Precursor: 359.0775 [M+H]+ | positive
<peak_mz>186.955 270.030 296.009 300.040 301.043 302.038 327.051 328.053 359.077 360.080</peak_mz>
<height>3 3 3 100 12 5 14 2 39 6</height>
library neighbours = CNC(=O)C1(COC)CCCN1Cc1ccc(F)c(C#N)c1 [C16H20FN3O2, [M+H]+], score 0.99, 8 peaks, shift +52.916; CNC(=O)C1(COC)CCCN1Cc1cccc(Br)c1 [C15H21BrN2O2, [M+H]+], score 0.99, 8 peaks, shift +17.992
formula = C15H20BrFN2O2
neutral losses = CH4O (methanol) to 327.051
groups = amide; methoxy; tertiary amine; benzene ring; pyrrolidine; aryl fluoride; aryl bromide
smiles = CNC(=O)C1(COC)CCCN1Cc1c(F)cccc1Br
instrument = Bruker timsTOF Pro 2
collision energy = 20 eV
